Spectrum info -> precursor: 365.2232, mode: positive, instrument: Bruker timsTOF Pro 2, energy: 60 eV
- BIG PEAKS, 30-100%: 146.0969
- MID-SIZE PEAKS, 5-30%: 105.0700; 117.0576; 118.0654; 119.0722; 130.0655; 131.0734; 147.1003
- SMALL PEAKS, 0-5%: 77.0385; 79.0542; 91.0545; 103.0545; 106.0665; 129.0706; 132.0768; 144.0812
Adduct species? [M+H]+
Neutral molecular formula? C23H28N2O2
Molecule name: 2-(2,3-dihydro-1H-indol-1-yl)-N-[(4-phenyloxan-4-yl)methyl]propanamide
Report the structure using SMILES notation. CC(C(=O)NCC1(c2ccccc2)CCOCC1)N1CCc2ccccc21
